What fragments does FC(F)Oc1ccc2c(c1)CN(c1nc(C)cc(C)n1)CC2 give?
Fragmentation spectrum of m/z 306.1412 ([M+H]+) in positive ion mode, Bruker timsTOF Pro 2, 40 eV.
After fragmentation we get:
+++ 30-100%: m/z 136.088
++ 5-30%: m/z 107.061 [C6H7N2+] 238.134 [C15H16N3+] 306.142 [C16H18F2N3O+]
+ 0-5%: m/z 115.055 [C9H7+] 133.065 [C9H9O+] 171.062 [C9H9F2O+] 304.126
Collision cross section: 172.8
